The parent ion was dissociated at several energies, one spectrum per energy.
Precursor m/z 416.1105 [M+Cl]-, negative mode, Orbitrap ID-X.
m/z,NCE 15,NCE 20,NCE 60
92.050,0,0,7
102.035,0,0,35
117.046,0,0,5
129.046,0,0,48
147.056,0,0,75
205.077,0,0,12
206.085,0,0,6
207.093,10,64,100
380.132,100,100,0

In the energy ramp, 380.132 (C20H16F2N5O-) starts as the base peak and 207.093 (C14H11N2-) ends as it.
{"formula": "C20H17F2N5O", "smiles": "Cn1ncc(NC(=O)C(c2ccccc2)n2cnc3ccccc32)c1C(F)F"}
